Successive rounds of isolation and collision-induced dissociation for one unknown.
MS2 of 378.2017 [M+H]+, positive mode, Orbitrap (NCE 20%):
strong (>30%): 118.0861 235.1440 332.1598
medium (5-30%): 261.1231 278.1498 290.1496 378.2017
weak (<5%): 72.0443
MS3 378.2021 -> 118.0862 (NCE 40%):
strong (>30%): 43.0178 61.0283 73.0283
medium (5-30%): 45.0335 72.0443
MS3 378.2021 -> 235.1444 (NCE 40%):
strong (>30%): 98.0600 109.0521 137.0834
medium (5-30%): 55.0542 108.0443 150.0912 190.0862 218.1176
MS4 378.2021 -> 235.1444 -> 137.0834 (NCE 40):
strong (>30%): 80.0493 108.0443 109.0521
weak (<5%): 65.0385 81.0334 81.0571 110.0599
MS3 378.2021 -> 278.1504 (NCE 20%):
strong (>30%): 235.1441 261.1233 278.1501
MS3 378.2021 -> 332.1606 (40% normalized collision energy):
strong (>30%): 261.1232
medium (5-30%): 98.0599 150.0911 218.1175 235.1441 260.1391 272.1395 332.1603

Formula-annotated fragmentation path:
C19H28N3O5+ -(C14H16N2O3)-> C5H12NO2+
C19H28N3O5+ -(C6H9NO3)-> C13H19N2O2+ -(C5H8NO)-> C8H11NO+
C19H28N3O5+ -(C5H8O2)-> C14H20N3O3+
C19H28N3O5+ -(C2H6O)-> C17H22N3O4+
Q: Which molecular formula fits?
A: C19H27N3O5
Q: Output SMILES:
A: CCOC(=O)CCNC(=O)NCC1CC(=O)N(c2ccc(OCC)cc2)C1
